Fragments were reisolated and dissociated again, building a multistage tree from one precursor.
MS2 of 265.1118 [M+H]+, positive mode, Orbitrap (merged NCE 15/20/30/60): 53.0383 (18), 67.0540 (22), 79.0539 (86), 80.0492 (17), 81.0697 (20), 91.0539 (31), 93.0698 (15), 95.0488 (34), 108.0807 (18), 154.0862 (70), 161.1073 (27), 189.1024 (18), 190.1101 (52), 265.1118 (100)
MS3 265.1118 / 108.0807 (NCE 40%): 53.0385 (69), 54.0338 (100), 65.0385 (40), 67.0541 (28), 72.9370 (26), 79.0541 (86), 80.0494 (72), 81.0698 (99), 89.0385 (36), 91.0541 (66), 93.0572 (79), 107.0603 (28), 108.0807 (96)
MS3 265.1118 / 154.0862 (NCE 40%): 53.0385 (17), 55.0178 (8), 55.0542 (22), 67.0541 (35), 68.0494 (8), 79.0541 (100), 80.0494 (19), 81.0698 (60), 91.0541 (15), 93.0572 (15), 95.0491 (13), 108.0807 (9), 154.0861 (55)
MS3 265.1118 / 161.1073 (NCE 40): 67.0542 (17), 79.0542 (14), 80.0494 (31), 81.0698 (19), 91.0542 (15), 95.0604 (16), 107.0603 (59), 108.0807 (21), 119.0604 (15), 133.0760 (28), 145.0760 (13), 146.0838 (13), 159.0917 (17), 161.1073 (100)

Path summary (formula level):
C12H17N4OS+, minus C5H7N3OS gives C7H10N+
Assigned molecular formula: C12H16N4OS. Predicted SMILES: CSCc1cn(Cc2noc3c2CCCC3)nn1.
